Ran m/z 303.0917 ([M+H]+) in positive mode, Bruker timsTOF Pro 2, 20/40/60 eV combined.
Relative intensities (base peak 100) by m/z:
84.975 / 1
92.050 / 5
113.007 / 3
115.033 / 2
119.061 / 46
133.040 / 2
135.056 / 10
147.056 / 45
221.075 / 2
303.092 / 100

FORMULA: C14H14N4O2S
SMILES: CCc1nnsc1C(=O)N1CCC(=O)Nc2ccccc21
